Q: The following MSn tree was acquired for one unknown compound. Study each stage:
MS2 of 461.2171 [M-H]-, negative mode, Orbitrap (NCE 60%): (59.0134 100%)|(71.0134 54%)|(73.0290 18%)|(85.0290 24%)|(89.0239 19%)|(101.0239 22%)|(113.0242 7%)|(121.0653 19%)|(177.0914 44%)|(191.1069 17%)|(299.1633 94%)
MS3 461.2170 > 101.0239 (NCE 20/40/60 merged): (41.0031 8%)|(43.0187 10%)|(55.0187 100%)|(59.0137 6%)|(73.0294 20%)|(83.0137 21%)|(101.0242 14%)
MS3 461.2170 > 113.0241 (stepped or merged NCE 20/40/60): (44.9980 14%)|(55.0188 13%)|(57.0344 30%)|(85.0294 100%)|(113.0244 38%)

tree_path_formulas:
C25H33O8- -(C21H28O5)-> C4H5O3-
C25H33O8- -(C20H28O5)-> C5H5O3-
1. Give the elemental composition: C25H34O8
2. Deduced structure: OCC1OC(OC(CCCCc2ccc(O)cc2)CCc2ccc(O)cc2)C(O)C(O)C1O
3. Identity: (2r,3r,4s,5s,6r)-2-[1,7-bis(4-hydroxyphenyl)heptan-3-yloxy]-6-(hydroxymethyl)oxane-3,4,5-triol
4. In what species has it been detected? Parthenocissus tricuspidata, Acer maximowiczianum, among others
